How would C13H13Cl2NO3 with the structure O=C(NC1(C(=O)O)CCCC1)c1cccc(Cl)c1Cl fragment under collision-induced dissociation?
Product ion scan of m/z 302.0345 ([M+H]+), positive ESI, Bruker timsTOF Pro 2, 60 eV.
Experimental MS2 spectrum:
144.9607 100 C6H3Cl2+
108.9842 43 C6H2Cl+
172.9558 23 C7H3Cl2O+
172.9673 17
74.0158 3 C6H2+
